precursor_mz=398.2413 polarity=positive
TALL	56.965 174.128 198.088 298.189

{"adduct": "[M+Na]+", "candidate_formulas": "C21H33N3O3 (-0.3 ppm), C16H34ClN7O (+2.0 ppm), C19H38NO4P (-4.7 ppm); 11 CHNOPSFCl formulas within 5 ppm", "formula": "C21H33N3O3", "rdbe": "7", "smiles": "CN(C)N(C)C(=O)C1(Cc2ccccc2)CCCN(C(=O)OC(C)(C)C)C1", "instrument": "Orbitrap ID-X", "collision_energy": "NCE 60"}
